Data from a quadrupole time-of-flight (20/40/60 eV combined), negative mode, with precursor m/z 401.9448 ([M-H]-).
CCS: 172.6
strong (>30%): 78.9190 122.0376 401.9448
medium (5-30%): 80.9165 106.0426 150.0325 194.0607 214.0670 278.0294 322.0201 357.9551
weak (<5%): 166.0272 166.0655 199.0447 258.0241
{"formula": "C14H11BrFNO5S", "precursor_ion": "C14H10BrFNO5S-", "fragments": "150.0325 C8H6O3-, 122.0376 C7H6O2-, 78.9190 Br-", "diagnostic_ions": "78.9190 = bromide", "smiles": "c1(Br)cc(F)ccc1NS(=O)(=O)c1cc(C)cc(C(=O)O)c1O", "name": "3-[(2-bromo-4-fluorophenyl)sulfamoyl]-2-hydroxy-5-methylbenzoic acid"}
